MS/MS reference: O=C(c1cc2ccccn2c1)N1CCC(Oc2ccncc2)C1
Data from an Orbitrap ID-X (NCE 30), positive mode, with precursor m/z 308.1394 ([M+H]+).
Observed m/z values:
tall, over 30%	144.0440, 96.0439, 213.1023
medium, 5 to 30%	122.0597, 110.0597
short, up to 5%	123.0436
